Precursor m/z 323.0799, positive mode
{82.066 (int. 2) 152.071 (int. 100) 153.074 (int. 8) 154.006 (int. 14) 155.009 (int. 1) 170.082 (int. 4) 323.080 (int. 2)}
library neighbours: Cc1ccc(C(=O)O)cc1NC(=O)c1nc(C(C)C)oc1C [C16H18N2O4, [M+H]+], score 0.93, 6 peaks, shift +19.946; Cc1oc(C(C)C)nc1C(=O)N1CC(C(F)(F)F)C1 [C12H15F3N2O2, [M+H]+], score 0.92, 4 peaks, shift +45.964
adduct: [M+H]+
formula: C15H15ClN2O4
smiles: Cc1oc(C(C)C)nc1C(=O)Nc1cc(Cl)cc(C(=O)O)c1
instrument: Bruker timsTOF Pro 2
collision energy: 20 eV
